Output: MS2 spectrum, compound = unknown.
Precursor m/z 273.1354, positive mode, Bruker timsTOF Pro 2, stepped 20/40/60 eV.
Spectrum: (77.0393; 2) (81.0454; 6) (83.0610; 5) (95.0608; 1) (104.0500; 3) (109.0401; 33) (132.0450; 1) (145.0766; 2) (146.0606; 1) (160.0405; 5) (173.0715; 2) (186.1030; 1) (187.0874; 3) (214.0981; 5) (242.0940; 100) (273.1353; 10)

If [M+H]+ is correct, the neutral compound is 273.1354 - 1.0073 = 272.1281 Da.
Entry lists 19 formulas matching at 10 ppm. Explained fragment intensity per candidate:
C9H19F3N4S -0.5 ppm, 61%
C8H22Cl2N6 -0.6 ppm, 59%
C11H17FN4O3 -1.3 ppm, 86%
C6H18ClFN8O +1.9 ppm, 65%
C14H16N4O2 +2.9 ppm, 96%
The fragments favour C14H16N4O2 (+2.9 ppm; RDBE 9).
Main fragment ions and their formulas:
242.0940 C13H12N3O2+, loss of methylamine (CH5N)
214.0981 C12H12N3O+, loss of C2H5NO
160.0405 C9H6NO2+, loss of C5H11N3
109.0401 C5H5N2O+, loss of C9H12N2O
81.0454 C4H5N2+, loss of C10H12N2O2
The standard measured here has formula C14H16N4O2 and structure CNC(=O)c1ccc(C)c(NC(=O)c2cncn2C)c1.
